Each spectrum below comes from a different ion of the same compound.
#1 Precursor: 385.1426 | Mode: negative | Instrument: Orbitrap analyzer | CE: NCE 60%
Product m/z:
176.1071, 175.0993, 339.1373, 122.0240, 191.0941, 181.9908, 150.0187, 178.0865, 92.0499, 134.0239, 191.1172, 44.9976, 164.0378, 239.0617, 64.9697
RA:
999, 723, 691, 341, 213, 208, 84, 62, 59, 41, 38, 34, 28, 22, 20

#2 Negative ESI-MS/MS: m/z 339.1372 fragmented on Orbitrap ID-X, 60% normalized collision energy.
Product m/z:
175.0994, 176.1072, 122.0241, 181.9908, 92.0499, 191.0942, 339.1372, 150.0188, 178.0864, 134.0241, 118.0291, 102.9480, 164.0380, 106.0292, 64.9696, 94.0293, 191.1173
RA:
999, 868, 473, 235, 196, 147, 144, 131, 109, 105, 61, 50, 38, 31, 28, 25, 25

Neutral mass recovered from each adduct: 340.1444 from 385.1426 as [M+HCOO]-; 340.1445 from 339.1372 as [M-H]-.
Question: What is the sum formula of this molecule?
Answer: C16H24N2O4S
Question: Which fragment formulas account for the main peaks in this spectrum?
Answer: from the [M-H]- precursor, 181.9908 C7H4NO3S-; 176.1072 C11H14NO-; 175.0994 C11H13NO-; 118.0291 C7H4NO-; 92.0499 C6H6N-
Question: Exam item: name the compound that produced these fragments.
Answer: 2,2-dimethyl-N-(4-{[(tetrahydro-2-furanylmethyl)amino]sulfonyl}phenyl)propanamide
Question: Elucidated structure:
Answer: CC(C)(C)C(=O)Nc1ccc(S(=O)(=O)NCC2CCCO2)cc1
